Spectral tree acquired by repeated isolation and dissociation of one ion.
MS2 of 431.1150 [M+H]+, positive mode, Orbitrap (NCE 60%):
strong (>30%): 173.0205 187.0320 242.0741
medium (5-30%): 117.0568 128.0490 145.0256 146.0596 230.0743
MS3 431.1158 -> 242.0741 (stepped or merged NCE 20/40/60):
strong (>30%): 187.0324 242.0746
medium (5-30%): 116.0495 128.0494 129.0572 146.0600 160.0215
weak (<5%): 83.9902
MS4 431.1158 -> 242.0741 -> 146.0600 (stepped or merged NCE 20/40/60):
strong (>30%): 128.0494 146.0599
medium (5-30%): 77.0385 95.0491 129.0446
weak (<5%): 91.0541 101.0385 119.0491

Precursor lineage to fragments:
C21H18F3N4OS+ -(C8H6F3NO)-> C13H12N3S+
{"formula": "C21H17F3N4OS", "smiles": "CCc1nn2c(CNC(=O)c3ccc(C(F)(F)F)cc3)c(-c3ccccc3)nc2s1", "name": "N-({2-ETHYL-6-PHENYLIMIDAZO[2,1-B][1,3,4]THIADIAZOL-5-YL}METHYL)-4-(TRIFLUOROMETHYL)BENZAMIDE"}
